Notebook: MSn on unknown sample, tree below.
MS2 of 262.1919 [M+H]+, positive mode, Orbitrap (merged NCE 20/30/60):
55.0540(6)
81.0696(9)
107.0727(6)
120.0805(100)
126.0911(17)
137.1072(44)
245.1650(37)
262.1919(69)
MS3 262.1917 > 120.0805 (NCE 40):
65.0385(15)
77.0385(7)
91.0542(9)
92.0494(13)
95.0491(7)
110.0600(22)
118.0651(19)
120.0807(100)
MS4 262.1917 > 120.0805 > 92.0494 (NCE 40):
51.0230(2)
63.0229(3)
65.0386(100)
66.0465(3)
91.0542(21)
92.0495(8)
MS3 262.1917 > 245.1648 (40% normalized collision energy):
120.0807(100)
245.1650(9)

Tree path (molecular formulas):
C15H24N3O+ -(C7H14N2O)-> C8H10N+ -(C2H4)-> C6H6N+
C15H24N3O+ -(H3N)-> C15H21N2O+
Molecular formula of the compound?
C15H23N3O
Putative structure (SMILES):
Cc1ccncc1CCNC(=O)C1CCC(N)CC1
